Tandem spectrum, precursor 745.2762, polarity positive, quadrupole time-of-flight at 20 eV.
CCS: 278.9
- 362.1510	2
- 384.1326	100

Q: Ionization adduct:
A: [2M+Na]+
Q: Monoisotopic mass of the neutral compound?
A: 361.1426
Q: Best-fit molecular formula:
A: C21H19N3O3
Q: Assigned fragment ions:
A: 384.1326 C21H19N3NaO3+
